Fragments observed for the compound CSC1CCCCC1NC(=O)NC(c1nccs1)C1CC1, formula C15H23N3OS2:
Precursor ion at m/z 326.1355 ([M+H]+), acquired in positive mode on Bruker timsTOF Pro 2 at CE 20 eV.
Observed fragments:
+++, 30-100%	138.038 [C7H8NS+]
++, 5-30%	140.034, 146.100 [C7H16NS+], 155.064 [C7H11N2S+], 181.044 [C8H9N2OS+]
+, 0-5%	129.074 [C7H13S+], 136.022 [C7H6NS+], 326.136 [C15H24N3OS2+]
CCS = 178.0
